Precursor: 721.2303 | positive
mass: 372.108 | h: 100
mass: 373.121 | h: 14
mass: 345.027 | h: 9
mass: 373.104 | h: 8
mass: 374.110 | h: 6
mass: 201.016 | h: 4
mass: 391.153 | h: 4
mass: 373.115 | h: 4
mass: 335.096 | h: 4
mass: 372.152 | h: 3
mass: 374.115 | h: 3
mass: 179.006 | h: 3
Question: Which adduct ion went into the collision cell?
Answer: [2M+Na]+
Question: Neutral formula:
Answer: C15H19N5O3S
Question: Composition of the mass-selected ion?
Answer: C30H38N10NaO6S2+
Question: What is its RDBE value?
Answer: 9
Question: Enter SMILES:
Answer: C1CCCC(NC(=O)c2sc(-c3nnc[nH]3)nc2C)(C(=O)OC)C1
Question: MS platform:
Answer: Bruker timsTOF Pro 2
Question: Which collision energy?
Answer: 60 eV
Question: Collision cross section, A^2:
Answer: 258.0
